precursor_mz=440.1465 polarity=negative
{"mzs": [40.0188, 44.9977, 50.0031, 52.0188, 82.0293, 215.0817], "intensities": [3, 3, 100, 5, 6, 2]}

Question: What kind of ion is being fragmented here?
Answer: [M+HCOO]-
Question: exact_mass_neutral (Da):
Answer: 395.1481
Question: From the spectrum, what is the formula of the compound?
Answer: C21H21N3O5
Question: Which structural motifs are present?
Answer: amide; methoxy; benzene ring
Question: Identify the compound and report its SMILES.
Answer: COc1cc(NC(=O)c2nn(-c3ccc(C)cc3)c(=O)cc2OC)cc(OC)c1
Question: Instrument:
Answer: Orbitrap ID-X
Question: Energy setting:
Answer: 60% (normalized)
